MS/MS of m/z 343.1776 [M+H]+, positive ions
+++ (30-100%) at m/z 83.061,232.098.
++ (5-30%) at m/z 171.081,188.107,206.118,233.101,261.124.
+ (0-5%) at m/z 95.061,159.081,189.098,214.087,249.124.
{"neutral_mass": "342.1692", "formula": "C18H22N4O3", "fragments": "261.124 C14H17N2O3+; 232.098 C13H14NO3+; 206.118 C12H16NO2+; 188.107 C12H14NO+; 83.061 C4H7N2+", "smiles": "Cc1n[nH]cc1CNC(=O)N1CCC(c2ccccc2C(=O)O)CC1", "instrument": "Bruker timsTOF Pro 2", "collision_energy": "20 eV", "ccs": "183.3"}
